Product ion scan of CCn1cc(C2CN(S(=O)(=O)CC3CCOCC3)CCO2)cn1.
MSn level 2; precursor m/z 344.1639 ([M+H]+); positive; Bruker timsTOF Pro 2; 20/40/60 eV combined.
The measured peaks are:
344.165 100
181.122 91
150.103 37
163.043 27
125.072 16
97.077 13
123.092 10
99.081 6
109.077 6
81.071 5
180.114 5
121.077 4
139.087 4
97.040 4
95.061 4
107.061 4
